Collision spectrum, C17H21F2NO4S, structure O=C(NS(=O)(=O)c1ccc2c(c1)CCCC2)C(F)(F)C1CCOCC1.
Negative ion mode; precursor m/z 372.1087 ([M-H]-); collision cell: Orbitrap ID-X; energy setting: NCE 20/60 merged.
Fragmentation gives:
Mass:
41.998, 63.962, 146.097, 147.081, 195.048, 210.059, 372.109
Abund:
8, 7, 4, 7, 11, 29, 100
